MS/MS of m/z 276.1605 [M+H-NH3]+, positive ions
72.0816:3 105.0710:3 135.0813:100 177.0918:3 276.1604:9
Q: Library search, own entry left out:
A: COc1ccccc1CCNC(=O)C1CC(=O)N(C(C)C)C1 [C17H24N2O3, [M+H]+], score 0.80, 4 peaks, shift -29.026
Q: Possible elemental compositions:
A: C13H25FN2O4 (-0.2 ppm), C16H24N2O3 (+3.7 ppm), C10H25N6O2P (+7.2 ppm), C13H28N2O3S (-7.8 ppm); 14 CHNOPSFCl formulas within 10 ppm
Q: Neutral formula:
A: C16H24N2O3
Q: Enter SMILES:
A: COc1ccccc1C(C)CC(=O)N(CC(N)=O)C(C)C
Q: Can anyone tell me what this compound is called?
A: N-(carbamoylmethyl)-3-(2-methoxyphenyl)-N-(propan-2-yl)butanamide
Q: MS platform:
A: Bruker timsTOF Pro 2
Q: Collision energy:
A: 20 eV
